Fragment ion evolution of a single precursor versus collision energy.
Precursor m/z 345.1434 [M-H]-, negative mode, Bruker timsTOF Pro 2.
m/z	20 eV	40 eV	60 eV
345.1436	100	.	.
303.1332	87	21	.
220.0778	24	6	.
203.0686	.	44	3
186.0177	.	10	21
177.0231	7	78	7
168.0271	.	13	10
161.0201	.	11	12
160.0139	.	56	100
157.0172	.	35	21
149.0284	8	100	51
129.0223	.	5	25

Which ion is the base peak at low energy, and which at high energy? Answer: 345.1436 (C16H20F3N2O3-) and 160.0139 (C7H3F3O-), respectively.
Q: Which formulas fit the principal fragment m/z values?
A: 303.1332 C14H18F3N2O2-; 220.0778 C12H11FNO2-; 203.0686 C10H10F3O-; 186.0177 C8H3F3NO-; 168.0271 C8H4F2NO-; 160.0139 C7H3F3O-
Q: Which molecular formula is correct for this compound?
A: C16H21F3N2O3
Q: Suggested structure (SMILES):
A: CC(=O)NC(C)C(=O)NCc1ccc(OC(C)C)cc1C(F)(F)F
